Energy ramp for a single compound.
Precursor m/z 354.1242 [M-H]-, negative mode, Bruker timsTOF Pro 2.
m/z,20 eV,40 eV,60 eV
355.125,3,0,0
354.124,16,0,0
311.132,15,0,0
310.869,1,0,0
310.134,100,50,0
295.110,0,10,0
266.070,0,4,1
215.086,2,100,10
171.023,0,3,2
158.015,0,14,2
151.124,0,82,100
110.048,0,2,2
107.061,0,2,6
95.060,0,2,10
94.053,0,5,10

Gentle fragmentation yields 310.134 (C13H20N5O2S-) as the main ion, while stronger fragmentation makes 151.124 (C9H15N2-) the main ion.
Q: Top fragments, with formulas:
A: 310.134 C13H20N5O2S-; 215.086 C9H15N2O2S-; 151.124 C9H15N2-
Q: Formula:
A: C14H21N5O4S
Q: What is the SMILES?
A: S(=O)(=O)(Nc1cnn(C)c1C(=O)O)c1c(C)nn(CC(C)C)c1C
Q: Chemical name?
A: 4-[3,5-dimethyl-1-(2-methylpropyl)-1H-pyrazole-4-sulfonamido]-1-methyl-1H-pyrazole-5-carboxylic acid
